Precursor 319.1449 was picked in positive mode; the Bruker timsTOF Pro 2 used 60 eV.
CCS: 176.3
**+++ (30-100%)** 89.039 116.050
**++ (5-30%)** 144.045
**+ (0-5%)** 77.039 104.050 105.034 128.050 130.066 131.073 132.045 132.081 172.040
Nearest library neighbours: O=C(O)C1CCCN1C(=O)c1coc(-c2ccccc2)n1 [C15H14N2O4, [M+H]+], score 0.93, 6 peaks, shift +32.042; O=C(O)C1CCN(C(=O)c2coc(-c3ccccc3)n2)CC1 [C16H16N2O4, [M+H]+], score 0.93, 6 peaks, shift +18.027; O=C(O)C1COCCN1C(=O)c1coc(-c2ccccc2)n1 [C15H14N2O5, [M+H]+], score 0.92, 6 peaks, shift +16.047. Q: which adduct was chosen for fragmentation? [M+H]+. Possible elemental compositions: C14H23ClF4O (+0.8 ppm), C9H21ClF2N6O2 (-2.0 ppm), C11H20FN6O2P (+2.2 ppm), C20H18N2O2 (+2.5 ppm), C15H16F2N6 (-8.9 ppm); 44 CHNOPSFCl formulas within 10 ppm. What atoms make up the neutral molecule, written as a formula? C20H18N2O2. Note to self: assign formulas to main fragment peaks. 144.045 C9H6NO+, 116.050 C8H6N+, 89.039 C7H5+. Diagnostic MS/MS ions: 77.039 = phenyl. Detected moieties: amide, benzene ring. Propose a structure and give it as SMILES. CC1CCc2ccccc2N1C(=O)c1coc(-c2ccccc2)n1.
